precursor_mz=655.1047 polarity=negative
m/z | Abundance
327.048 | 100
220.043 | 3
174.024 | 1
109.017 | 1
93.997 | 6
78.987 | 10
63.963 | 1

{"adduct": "[2M-H]-", "formula": "C13H16N2O4S2", "smiles": "Cc1ccc(CNC(=O)c2ccc(CNS(C)(=O)=O)o2)s1", "name": "5-(methanesulfonamidomethyl)-N-[(5-methylthiophen-2-yl)methyl]furan-2-carboxamide", "instrument": "Bruker timsTOF Pro 2", "collision_energy": "20/40/60 eV combined", "ccs": "238.0"}
